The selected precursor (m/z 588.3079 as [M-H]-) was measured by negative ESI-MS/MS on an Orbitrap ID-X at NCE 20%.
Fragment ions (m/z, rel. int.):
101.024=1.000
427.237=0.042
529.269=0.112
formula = C34H43N3O6
smiles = CC(=O)NC1CC(=O)C23C(=O)NC(Cc4c[nH]c5ccccc45)C2C(C)=C(C)C(O)C3C=CCC(C)C=C(C)C(O)C1O
